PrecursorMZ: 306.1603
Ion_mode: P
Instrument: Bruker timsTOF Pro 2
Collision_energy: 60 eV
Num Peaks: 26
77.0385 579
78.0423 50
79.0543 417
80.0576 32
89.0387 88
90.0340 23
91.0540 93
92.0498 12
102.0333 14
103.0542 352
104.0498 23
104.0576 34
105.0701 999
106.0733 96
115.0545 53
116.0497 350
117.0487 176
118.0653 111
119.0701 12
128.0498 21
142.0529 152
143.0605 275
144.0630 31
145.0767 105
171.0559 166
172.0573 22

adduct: [M+H]+
formula: C19H19N3O
smiles: CC(c1ccccc1)N(C)C(=O)c1ccc(-n2cccn2)cc1
name: N-methyl-N-(1-phenylethyl)-4-(1H-pyrazol-1-yl)benzamide
